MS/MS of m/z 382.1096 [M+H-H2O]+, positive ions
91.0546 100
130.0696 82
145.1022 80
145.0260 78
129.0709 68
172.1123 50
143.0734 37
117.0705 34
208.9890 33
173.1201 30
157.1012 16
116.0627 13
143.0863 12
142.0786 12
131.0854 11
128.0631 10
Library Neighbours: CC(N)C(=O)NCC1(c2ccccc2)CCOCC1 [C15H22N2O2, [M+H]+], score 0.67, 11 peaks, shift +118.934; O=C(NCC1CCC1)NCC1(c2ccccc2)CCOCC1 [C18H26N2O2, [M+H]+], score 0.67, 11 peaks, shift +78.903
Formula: C19H20F3NO3S
Smiles: O=S(=O)(c1ccccc1C(F)(F)F)N(Cc1ccccc1)C(CO)C1CC1
Instrument: Bruker timsTOF Pro 2
Collision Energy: 40 eV
Ccs: 173.0
